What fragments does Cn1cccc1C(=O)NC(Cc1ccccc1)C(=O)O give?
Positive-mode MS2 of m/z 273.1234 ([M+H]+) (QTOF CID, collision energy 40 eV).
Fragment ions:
120.0807	6
108.0448	100
80.0503	8
